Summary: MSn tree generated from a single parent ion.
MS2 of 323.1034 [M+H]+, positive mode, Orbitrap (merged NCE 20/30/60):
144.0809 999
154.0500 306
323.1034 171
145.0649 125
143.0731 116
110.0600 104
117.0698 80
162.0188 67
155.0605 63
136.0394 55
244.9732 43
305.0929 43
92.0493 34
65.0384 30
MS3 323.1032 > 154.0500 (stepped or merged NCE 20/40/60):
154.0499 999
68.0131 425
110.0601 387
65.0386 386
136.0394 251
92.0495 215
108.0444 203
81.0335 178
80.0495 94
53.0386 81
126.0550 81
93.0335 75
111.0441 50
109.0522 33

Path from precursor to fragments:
C18H15N2O4+ -(C11H7NO)-> C7H8NO3+
Formula	C18H14N2O4
Name	FzM1.8
Smiles	Oc1cc(NC(=O)Nc2ccc3ccccc3c2)cc(C(=O)O)c1
